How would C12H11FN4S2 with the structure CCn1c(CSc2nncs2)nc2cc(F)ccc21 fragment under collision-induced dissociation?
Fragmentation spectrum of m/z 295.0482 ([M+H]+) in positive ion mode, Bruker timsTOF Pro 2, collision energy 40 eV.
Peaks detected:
strong (>30%): 177.0826 [C10H10FN2+]
medium (5-30%): 109.0452 [C7H6F+] 136.0560 137.0526 [C7H6FN2+] 149.0515 [C8H6FN2+] 175.0670 [C10H8FN2+] 181.0235 [C8H6FN2S+] 209.0548 [C10H10FN2S+]
